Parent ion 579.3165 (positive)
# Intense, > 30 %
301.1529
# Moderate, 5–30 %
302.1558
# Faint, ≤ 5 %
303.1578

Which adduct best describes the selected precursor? [2M+Na]+. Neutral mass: 278.1630. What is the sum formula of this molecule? C15H22N2O3. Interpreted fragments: 301.1529 C15H22N2NaO3+. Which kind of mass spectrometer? Bruker timsTOF Pro 2. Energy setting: 20 eV. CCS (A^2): 240.2.
